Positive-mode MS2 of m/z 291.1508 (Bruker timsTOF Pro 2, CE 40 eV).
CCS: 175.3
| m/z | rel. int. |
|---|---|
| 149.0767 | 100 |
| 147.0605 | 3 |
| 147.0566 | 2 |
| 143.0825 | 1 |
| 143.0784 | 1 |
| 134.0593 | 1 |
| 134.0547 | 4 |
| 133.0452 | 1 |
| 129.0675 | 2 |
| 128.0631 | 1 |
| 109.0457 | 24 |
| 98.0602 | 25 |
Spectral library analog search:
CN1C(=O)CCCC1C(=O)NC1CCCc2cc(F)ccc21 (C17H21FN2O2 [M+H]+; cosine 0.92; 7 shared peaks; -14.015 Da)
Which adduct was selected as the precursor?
[M+H]+
Neutral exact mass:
290.1431
Possible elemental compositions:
C11H22F4N2S (-1.6 ppm), C16H19FN2O2 (+1.6 ppm), C13H20F2N2O3 (-2.3 ppm), C15H24ClFO2 (-4.7 ppm), C16H22N2OS (-6.1 ppm); 18 CHNOPSFCl formulas within 10 ppm
Composition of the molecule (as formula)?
C16H19FN2O2
Give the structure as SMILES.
O=C1CCCC(C(=O)NC2CCCc3cc(F)ccc32)N1
